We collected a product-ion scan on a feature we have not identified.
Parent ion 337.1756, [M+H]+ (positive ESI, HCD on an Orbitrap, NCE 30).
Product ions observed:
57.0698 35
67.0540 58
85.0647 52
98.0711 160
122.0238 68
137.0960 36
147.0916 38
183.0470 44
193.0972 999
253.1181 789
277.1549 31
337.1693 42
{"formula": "C17H24N2O5", "smiles": "COC(=O)C(NC(=O)c1ccnc(OC2CCOCC2)c1)C(C)C"}
